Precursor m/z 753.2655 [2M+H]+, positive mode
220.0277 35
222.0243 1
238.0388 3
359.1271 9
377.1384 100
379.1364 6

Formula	C18H21ClN4O3
Fragments	359.1271 C18H20ClN4O2+; 220.0277 C10H7ClN3O+
Groups	carboxylic acid, amide, benzene ring, piperidine, aryl chloride
Name	3-{1-[1-(2-chlorophenyl)-5-methyl-1H-1,2,4-triazole-3-carbonyl]piperidin-2-yl}propanoic acid
Smiles	Cc1nc(C(=O)N2CCCCC2CCC(=O)O)nn1-c1ccccc1Cl
Instrument	Bruker timsTOF Pro 2
Collision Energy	20/40/60 eV combined
Ccs	264.0
